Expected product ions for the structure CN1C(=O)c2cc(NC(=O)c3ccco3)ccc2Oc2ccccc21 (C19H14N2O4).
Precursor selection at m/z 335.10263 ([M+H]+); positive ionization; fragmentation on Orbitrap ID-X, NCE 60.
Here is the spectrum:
# STRONG [30-100%]
95.01272 [C5H3O2+]
# MEDIUM [5-30%]
121.02839 [C7H5O2+],239.08171 [C14H11N2O2+],195.09178 [C13H11N2+],65.03854 [C5H5+],214.05006 [C12H8NO3+],225.06616 [C13H9N2O2+]
# WEAK [0-5%]
130.06525,148.03931 [C8H6NO2+],186.05521 [C11H8NO2+],93.03343 [C6H5O+],158.06018 [C10H8NO+],267.07675 [C15H11N2O3+],302.06867 [C18H10N2O3+]
